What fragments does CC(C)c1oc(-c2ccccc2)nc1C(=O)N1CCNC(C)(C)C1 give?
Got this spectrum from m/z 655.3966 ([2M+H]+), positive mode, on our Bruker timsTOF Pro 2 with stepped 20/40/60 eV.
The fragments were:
big peaks at m/z 257.1286	328.2029.
small peaks at m/z 214.0862	311.1774.
Ion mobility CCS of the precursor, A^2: 273.2
